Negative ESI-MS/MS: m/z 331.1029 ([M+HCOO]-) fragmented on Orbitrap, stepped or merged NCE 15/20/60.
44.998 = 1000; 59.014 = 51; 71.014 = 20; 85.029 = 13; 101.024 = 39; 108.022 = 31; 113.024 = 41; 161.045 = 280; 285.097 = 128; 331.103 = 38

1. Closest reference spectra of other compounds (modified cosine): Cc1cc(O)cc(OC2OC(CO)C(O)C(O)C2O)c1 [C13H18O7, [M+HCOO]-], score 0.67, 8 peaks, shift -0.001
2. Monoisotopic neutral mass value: 286.1053
3. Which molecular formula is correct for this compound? C13H18O7
4. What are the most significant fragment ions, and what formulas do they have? 285.097 C13H17O7-, 161.045 C6H9O5-, 44.998 CHO2-
5. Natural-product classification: Shikimates and Phenylpropanoids / Phenylpropanoids (C6-C3)
6. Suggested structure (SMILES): C1(CO)OC(Oc2ccc(OC)cc2)C(O)C(O)C1O
7. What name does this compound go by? Methylarbutin
